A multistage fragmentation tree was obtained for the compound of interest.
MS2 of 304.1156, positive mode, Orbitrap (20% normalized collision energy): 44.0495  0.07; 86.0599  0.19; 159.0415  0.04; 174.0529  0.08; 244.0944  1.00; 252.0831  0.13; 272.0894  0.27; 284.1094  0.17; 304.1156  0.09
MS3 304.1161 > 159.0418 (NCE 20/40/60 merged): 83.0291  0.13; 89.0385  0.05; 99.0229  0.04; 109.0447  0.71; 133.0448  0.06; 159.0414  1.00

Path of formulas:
C14H17F3NO3+ -(C6H11NO3)-> C8H6F3+
1. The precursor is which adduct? [M+H]+
2. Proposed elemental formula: C14H16F3NO3
3. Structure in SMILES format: COC(C(=O)NC1CC(O)C1)c1ccccc1C(F)(F)F
4. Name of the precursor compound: 2-methoxy-N-[(1r,3r)-3-hydroxycyclobutyl]-2-[2-(trifluoromethyl)phenyl]acetamide
